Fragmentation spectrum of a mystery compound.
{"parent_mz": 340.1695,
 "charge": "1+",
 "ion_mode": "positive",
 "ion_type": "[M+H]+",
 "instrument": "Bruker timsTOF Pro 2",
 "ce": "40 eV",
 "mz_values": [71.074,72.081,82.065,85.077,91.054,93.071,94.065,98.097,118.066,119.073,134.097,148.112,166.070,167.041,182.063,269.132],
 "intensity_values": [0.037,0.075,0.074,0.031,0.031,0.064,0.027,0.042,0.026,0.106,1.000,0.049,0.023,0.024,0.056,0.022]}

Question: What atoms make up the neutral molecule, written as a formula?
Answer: C16H25N3O3S
Question: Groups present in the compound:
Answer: lactam; aniline nitrogen; sulfonamide; benzene ring
Question: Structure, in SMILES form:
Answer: CCC1C(=O)NCCCN1S(=O)(=O)c1ccc(C)c(N(C)C)c1
